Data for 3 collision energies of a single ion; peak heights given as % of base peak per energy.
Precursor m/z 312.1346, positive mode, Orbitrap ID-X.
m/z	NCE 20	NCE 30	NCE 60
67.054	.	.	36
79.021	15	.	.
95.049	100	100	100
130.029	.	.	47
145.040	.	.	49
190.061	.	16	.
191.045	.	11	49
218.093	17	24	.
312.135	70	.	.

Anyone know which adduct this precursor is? [M+H]+. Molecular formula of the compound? C17H17N3O3. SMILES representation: CCn1nc(C(=O)NC(C)c2ccco2)c2ccccc2c1=O.
